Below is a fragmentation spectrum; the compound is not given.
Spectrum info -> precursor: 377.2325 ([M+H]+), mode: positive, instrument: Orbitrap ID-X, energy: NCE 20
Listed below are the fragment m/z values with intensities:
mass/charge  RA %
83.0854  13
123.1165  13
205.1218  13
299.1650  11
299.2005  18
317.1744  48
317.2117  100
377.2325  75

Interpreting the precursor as [M+H]+ gives M = 377.2325 - 1.0073, i.e. 376.2252 Da.
The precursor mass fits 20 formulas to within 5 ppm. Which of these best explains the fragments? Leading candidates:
C22H32O5 +0.7 ppm, 95%
C15H32N6O3S -1.2 ppm, 94%
C17H33ClN4O3 +2.9 ppm, 94%
C16H33N4O4P +3.4 ppm, 94%
Best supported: C22H32O5, mass error +0.7 ppm, RDBE 7.
Explained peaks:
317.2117 C20H29O3+, loss of acetic acid (C2H4O2)
317.1744 C19H25O4+, loss of C3H8O
299.2005 C20H27O2+, loss of C2H6O3
205.1218 C13H17O2+, loss of C9H16O3
123.1165 C9H15+, loss of C13H18O5
Compound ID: 16-Acetoxy-6-oxo-7,13-labdadien-15-oic acid; molecular formula C22H32O5; SMILES CC(=O)OCC(=CC(=O)O)CCC1C(C)=CC(=O)C2C(C)(C)CCCC12C
